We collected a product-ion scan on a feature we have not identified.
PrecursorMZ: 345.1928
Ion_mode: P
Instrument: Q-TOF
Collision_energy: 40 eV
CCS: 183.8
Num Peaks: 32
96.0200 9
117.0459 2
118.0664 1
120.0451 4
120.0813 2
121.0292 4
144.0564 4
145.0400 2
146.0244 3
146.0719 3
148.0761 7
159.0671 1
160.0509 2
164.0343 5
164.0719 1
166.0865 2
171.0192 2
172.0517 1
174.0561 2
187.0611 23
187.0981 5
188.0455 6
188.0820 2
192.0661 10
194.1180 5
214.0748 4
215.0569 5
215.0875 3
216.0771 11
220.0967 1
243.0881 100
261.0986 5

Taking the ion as [M+H]+, the neutral mass is 345.1928 - 1.0073 = 344.1855 Da.
Considering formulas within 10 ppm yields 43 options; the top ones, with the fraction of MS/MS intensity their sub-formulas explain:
C18H24N4O3 +2.0 ppm, 99%
C12H25N8O2P +5.0 ppm, 91%
C11H21FN10O2 +6.5 ppm, 92%
C16H23F3N4O +9.1 ppm, 80%
Note: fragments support C18H24N4O3 best. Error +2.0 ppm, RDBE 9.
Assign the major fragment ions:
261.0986 C12H13N4O3+, loss of C6H12
243.0881 C12H11N4O2+, loss of C6H14O
194.1180 C11H16NO2+, loss of C7H9N3O
192.0661 C10H10NO3+, loss of C8H15N3
187.0981 C10H11N4+, loss of C8H14O3
148.0761 C9H10NO+, loss of C9H15N3O2
121.0292 C7H5O2+, loss of C11H20N4O
96.0200 C3H2N3O+, loss of C15H23NO2
Rough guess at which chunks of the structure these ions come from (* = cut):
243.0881 *C(=O)c1cccc(N(CC)C(=O)c2ncn(*)n2)c1
194.1180 *N(CC)c1cccc(C(=O)OCC)c1
121.0292 *OC(=O)c1cccc(*)c1
96.0200 *C(=O)c1ncn(*)n1
Result: ethyl 3-(N-ethyl-1-tert-butyl-1H-1,2,4-triazole-3-amido)benzoate | C18H24N4O3 | CCOC(=O)c1cccc(N(CC)C(=O)c2ncn(C(C)(C)C)n2)c1
